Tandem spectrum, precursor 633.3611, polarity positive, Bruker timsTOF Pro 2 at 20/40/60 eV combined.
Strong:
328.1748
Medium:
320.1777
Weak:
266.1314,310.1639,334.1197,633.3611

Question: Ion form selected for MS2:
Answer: [2M+Na]+
Question: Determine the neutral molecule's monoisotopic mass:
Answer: 305.1852
Question: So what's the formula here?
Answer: C15H23N5O2
Question: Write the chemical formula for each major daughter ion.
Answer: 328.1748 C15H23N5NaO2+, 310.1639 C15H21N5NaO+
